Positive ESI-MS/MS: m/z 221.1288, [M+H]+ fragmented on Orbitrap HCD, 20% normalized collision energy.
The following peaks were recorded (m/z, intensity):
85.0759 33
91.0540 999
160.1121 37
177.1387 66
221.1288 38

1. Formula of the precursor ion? C12H17N2O2+
2. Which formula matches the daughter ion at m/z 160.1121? C11H14N+
3. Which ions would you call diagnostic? 91.0540 = benzyl/tropylium
4. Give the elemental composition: C12H16N2O2
5. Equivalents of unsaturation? 6
6. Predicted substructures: primary amine; carbamate; benzene ring; pyrrolidine
7. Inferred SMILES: NC1CCN(C(=O)OCc2ccccc2)C1
